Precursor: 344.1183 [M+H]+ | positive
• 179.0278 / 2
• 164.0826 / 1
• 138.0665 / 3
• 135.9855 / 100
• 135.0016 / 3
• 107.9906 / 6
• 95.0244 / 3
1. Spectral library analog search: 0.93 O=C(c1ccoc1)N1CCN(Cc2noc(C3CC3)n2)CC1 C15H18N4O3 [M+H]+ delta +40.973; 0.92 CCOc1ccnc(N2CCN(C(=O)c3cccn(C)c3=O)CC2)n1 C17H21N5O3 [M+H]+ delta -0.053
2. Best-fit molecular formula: C16H17N5O2S
3. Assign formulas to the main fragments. 135.9855 C6H2NOS+, 135.0016 C6H3N2S+, 107.9906 C5H2NS+
4. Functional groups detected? amide, nitrile, piperazine, thiophene, pyrimidine
5. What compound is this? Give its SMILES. CCOc1ccnc(N2CCN(C(=O)c3sccc3C#N)CC2)n1
6. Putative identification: 2-[4-(4-ethoxypyrimidin-2-yl)piperazine-1-carbonyl]thiophene-3-carbonitrile
7. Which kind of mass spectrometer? Bruker timsTOF Pro 2
8. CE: 60 eV
9. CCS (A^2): 175.8
